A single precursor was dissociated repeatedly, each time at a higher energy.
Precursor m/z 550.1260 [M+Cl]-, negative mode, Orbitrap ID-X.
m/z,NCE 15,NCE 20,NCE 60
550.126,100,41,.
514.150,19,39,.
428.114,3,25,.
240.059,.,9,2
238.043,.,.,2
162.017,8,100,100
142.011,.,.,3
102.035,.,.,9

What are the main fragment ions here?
514.150 C27H24ClF3N3O2-, 162.017 C6H3F3NO-
Which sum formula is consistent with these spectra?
C27H25ClF3N3O2
What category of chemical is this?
Phenylpropanoids and polyketides / Stilbenes
Tentative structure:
N(C(=O)C(C)(C)Oc1ccc(C(F)(F)F)cn1)C(C)C(Cc1ccc(Cl)cc1)c1cccc(C#N)c1
